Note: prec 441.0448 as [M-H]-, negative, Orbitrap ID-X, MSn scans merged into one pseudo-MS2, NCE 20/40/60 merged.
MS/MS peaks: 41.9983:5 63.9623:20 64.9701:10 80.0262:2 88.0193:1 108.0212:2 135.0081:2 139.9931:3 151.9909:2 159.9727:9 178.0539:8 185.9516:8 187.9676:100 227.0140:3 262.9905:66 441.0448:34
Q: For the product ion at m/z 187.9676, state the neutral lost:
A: C12H15NO3S
Q: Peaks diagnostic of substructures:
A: 41.9983 = cyanate
Q: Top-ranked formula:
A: C19H20Cl2N2O4S
Q: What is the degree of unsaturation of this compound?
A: 10
Q: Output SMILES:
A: CC1CN(S(=O)(=O)c2ccc(C(=O)Nc3cc(Cl)cc(Cl)c3)cc2)CC(C)O1
